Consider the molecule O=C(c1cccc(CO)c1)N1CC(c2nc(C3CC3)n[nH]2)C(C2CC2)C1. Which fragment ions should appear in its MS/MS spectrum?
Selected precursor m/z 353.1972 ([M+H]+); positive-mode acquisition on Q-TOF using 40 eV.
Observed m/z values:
peak_mz: [135.0445, 89.0391, 107.0498, 119.0500]
I: [999, 181, 91, 28]
assignment: ["C8H7O2+", "C7H5+", "C7H7O+", "C8H7O+"]
Collision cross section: 188.3
